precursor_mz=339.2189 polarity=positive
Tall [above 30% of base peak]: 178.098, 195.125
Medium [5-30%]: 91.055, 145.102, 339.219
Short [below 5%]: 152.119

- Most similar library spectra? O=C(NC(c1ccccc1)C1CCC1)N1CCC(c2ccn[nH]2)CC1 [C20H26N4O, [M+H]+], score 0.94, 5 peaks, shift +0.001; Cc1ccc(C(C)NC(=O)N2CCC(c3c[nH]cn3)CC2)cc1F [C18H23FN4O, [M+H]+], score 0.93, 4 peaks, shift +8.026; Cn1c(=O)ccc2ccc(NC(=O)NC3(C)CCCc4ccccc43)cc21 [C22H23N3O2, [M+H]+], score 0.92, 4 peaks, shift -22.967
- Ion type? [M+H]+
- Elemental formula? C20H26N4O
- Proposed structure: O=C(NC(c1ccccc1)C1CCC1)N1CCC(c2c[nH]cn2)CC1
- Instrument: Bruker timsTOF Pro 2
- Which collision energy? 20 eV
- CCS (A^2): 180.6
